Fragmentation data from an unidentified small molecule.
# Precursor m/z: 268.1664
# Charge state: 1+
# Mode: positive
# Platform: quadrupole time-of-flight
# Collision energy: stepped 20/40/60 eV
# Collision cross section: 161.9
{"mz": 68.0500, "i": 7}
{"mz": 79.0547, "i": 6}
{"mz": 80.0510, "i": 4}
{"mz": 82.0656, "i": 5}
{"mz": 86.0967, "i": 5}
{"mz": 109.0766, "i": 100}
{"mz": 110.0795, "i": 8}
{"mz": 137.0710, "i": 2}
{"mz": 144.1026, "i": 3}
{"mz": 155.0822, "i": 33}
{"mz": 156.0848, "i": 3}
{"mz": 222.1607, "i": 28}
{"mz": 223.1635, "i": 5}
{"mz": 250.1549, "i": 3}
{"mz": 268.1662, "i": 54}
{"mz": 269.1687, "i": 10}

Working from [M+H]+: M = 268.1664 - 1.0073 = 267.1591 Da.
Within 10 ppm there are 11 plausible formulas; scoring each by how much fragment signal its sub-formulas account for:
C10H22FN3O4 -1.2 ppm, 19%
C13H21N3O3 +3.1 ppm, 86%
C11H18FN7 -6.2 ppm, 69%
C7H22N7O2P +7.0 ppm, 24%
C13H21F4N -7.1 ppm, 20%
The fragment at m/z 250.1549 argues against C11H18FN7, since only C13H21N3O3 gives a fit, namely C13H20N3O2+.
The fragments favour C13H21N3O3 (+3.1 ppm; RDBE 5).
Given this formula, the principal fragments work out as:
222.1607 C12H20N3O+, loss of formic acid (or H2O + CO) (CH2O2)
109.0766 C6H9N2+, loss of C7H13NO3
86.0967 C5H12N+, loss of C8H10N2O3
82.0656 C5H8N+, loss of C8H14N2O3
80.0510 C5H6N+, loss of C8H16N2O3
68.0500 C4H6N+, loss of C9H16N2O3
Likely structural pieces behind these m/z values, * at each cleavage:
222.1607 *CN(CC(C)C)C(=O)Cn1nc(C)cc1C
109.0766 *Cn1nc(C)cc1C
86.0967 *CN(*)CC(C)C
82.0656 *CN(*)CC(C)C
Formula C13H21N3O3 - structure Cc1cc(C)n(CC(=O)N(CC(=O)O)CC(C)C)n1.
